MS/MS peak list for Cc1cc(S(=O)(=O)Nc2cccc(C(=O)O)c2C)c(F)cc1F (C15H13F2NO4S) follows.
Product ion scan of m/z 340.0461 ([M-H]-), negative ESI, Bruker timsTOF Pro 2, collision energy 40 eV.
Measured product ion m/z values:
212.088 : 3 / 206.009 : 34 / 190.999 : 23 / 186.003 : 10 / 127.036 : 100 / 126.028 : 12 / 107.031 : 19 / 106.066 : 4 /
105.059 : 5
